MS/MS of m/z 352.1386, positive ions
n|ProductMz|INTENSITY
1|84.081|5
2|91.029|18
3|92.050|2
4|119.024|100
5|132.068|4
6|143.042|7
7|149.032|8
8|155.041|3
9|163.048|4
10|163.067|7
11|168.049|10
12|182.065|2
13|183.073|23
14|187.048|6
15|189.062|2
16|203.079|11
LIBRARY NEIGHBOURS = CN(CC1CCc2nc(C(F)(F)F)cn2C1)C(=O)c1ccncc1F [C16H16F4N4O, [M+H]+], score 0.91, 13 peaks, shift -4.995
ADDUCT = [M+H]+
FORMULA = C16H16F3N5O
PRECURSOR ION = C16H17F3N5O+
FRAGMENTS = 203.079 C9H10F3N2+; 183.073 C9H9F2N2+; 149.032 C5H4F3N2+; 119.024 C6H3N2O+; 91.029 C5H3N2+
SMILES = CN(CC1CCc2nc(C(F)(F)F)cn2C1)C(=O)c1c[nH]c(C#N)c1
INSTRUMENT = Bruker timsTOF Pro 2
COLLISION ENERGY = 60 eV
CCS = 182.6
